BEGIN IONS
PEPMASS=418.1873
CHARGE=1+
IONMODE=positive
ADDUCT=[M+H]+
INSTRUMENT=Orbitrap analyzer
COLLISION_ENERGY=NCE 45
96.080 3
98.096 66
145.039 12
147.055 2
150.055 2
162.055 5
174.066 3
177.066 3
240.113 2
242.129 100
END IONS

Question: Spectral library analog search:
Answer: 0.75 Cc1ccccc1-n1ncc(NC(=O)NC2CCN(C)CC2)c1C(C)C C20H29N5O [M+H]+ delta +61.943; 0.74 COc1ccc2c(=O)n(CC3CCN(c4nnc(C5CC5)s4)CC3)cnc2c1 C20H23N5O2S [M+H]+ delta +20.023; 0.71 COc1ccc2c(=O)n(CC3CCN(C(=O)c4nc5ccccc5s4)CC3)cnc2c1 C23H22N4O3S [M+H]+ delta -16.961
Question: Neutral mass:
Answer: 417.1801
Question: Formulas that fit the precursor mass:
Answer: C23H23N5O3 (-0.2 ppm), C17H29Cl2N7O (-2.5 ppm), C12H25F2N7O7 (+4.0 ppm), C20H30ClF2N3S (-4.0 ppm); 56 CHNOPSFCl formulas within 5 ppm
Question: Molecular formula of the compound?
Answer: C23H23N5O3
Question: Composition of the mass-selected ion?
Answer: C23H24N5O3+
Question: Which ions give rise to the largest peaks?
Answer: 242.129 C14H16N3O+; 145.039 C8H5N2O+; 98.096 C6H12N+
Question: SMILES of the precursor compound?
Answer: COc1ccc2c(=O)n(CC3CCN(c4cc(=O)n5ccccc5n4)CC3)cnc2c1
